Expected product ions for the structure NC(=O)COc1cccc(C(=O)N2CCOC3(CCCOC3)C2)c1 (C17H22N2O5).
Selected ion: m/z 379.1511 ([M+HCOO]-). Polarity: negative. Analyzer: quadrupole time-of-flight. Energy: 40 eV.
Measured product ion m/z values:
s 30-100%: 275.1403
m 5-30%: 136.0402 276.1250 333.1444
w 0-5%: 106.0660 136.0551 227.1197 257.1282 333.1609
